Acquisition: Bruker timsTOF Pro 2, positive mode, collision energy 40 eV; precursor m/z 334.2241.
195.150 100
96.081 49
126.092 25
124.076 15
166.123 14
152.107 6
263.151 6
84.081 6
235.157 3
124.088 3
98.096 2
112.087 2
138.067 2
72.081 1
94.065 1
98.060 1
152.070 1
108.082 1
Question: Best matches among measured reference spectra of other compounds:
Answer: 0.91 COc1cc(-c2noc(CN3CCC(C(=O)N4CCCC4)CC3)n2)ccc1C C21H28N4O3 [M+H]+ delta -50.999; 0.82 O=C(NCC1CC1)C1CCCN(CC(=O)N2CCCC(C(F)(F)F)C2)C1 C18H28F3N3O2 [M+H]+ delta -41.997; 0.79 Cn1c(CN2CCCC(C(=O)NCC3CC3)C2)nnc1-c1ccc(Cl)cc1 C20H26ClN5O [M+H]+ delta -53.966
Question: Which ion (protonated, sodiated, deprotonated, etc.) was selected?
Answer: [M+H]+
Question: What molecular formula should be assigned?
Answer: C17H27N5O2
Question: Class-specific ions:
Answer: 84.081 = tetrahydropyridinium (piperidine type)
Question: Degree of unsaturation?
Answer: 7
Question: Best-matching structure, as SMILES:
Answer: Cc1cc(NC(=O)CN2CCC(C(=O)N3CCCC3)CC2)n(C)n1
Question: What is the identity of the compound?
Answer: N-(1,3-dimethyl-1H-pyrazol-5-yl)-2-[4-(pyrrolidine-1-carbonyl)piperidin-1-yl]acetamide
